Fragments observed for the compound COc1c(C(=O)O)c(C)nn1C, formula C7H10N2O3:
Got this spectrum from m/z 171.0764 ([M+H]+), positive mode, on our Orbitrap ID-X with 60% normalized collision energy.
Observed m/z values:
| Product m/z | Relative intensity | label |
| ---: | ---: | ---: |
| 42.0337 | 377 |  |
| 43.0415 | 43 |  |
| 44.0493 | 231 |  |
| 46.0523 | 68 |  |
| 54.0336 | 62 |  |
| 55.0176 | 68 |  |
| 55.0414 | 42 |  |
| 56.0492 | 62 |  |
| 67.0175 | 530 |  |
| 68.0127 | 43 |  |
| 69.0331 | 125 |  |
| 70.0284 | 69 |  |
| 71.0362 | 132 |  |
| 71.0600 | 398 |  |
| 82.0284 | 56 |  |
| 83.0600 | 93 | C4H7N2+ |
| 84.0440 | 552 |  |
| 97.0393 | 155 | C4H5N2O+ |
| 111.0549 | 1000 | C5H7N2O+ |
| 112.0627 | 472 | C5H8N2O+ |
